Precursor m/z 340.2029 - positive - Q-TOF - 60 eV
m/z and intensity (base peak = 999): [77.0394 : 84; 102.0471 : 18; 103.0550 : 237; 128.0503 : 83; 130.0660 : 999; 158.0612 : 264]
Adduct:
[M+H]+
Precursor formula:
C20H26N3O2+
Key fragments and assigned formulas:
158.0612 C10H8NO+; 130.0660 C9H8N+; 77.0394 C6H5+
Give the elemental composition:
C20H25N3O2
Predicted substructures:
amide; benzene ring; indole; piperazine
Structure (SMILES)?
Cn1ccc2c(C(=O)N3CCN(C(=O)C4CCCC4)CC3)cccc21
